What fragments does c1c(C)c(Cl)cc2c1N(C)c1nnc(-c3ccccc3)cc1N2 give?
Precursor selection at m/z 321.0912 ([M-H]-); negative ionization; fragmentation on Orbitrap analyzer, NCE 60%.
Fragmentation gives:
tall: m/z 306.0667 [C17H11ClN4-]; 321.0901 [C18H14ClN4-]
medium: m/z 131.0607 [C8H7N2-]; 156.0559
short: m/z 73.9797; 155.0607 [C10H7N2-]; 177.0218; 285.1143 [C18H13N4-]
